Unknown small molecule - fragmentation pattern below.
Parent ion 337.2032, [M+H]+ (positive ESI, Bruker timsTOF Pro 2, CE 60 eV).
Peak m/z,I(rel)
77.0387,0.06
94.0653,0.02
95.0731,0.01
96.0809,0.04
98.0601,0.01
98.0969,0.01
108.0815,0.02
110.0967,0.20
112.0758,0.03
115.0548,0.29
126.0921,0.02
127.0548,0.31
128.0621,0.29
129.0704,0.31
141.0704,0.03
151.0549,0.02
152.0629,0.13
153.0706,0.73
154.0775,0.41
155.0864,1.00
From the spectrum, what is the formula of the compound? C20H24N4O
Output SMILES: N1(CCc2ccc3ccccc3c2)CCCC(O)(Cn2ccnn2)C1
Record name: 1-[2-(naphthalen-2-yl)ethyl]-3-[(1H-1,2,3-triazol-1-yl)methyl]piperidin-3-ol
